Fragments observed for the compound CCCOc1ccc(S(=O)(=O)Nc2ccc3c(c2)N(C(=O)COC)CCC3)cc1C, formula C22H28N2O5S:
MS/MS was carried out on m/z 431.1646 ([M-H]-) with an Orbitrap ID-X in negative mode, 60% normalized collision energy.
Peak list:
107.0502,2 [C7H7O-];
122.0368,3;
137.0352,10;
147.0923,4 [C9H11N2-];
191.0822,8 [C10H11N2O2-];
225.1158,3;
251.1187,5;
252.1267,100;
309.1261,2;
323.1405,9;
324.1483,12
